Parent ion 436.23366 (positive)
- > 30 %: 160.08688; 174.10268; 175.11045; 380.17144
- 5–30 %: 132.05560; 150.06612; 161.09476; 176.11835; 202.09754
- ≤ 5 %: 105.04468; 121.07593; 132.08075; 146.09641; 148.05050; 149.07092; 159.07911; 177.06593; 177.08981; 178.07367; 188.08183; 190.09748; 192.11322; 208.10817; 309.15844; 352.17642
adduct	[M+H]+
candidate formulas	C24H29N5O3 (-1.5 ppm), C16H31ClFN9O2 (-2.2 ppm), C19H37F4NOS2 (+2.6 ppm), C13H32ClF2N9O3 (-4.8 ppm); 46 CHNOPSFCl formulas within 5 ppm
formula	C24H29N5O3
fragments	380.17144 C20H22N5O3+; 175.11045 C10H13N3+; 174.10268 C10H12N3+
neutral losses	C4H8 (butene) to 380.17144
groups	amide, lactam, benzene ring, pyridine, pyrazole
smiles	Cc1nn(C(C)(C)C)c2nc(C(C)C)cc(C(=O)Nc3ccc4c(c3)OCC(=O)N4C)c12
instrument	Orbitrap ID-X, MSn scans merged into one pseudo-MS2
collision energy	stepped or merged NCE 20/30/40/60
